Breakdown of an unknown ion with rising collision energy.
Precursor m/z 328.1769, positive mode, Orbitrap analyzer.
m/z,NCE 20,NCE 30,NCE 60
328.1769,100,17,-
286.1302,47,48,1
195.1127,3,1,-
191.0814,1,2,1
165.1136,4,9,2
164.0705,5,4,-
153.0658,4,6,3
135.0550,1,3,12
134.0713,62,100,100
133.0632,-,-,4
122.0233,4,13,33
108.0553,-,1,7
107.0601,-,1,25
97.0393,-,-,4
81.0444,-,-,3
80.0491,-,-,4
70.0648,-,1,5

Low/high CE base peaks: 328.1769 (C17H22N5O2+) / 134.0713 (C7H8N3+).
Adduct: [M+H]+
Formula: C17H21N5O2
Smiles: CC(C)Oc1ccc(C(=O)N(C)C2CN(c3cnccn3)C2)cn1
